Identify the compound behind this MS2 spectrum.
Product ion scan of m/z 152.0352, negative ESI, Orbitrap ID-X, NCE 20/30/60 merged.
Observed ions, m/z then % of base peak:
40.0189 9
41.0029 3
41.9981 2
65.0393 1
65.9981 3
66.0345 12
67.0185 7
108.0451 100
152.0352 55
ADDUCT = [M-H]-
NEUTRAL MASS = 153.0426
PRECURSOR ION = C7H6NO3-
FRAGMENTS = 108.0451 C6H6NO-
NEUTRAL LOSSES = CO2 (carbon dioxide) to 108.0451
FORMULA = C7H7NO3
RDBE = 5
CLASS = Benzene and substituted derivatives / Benzoic acids and derivatives
SMILES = Nc1ccc(C(=O)O)c(O)c1
NAME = 4-Aminosalicylic acid
